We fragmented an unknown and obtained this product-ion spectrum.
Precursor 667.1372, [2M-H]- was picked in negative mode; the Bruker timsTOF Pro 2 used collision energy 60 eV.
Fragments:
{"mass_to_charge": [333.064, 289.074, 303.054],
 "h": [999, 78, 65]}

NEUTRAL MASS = 334.0720
FORMULA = C16H15ClN2O4
SMILES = CC1(C(=O)O)CCN(C(=O)c2cc(-c3cccc(Cl)c3)no2)C1
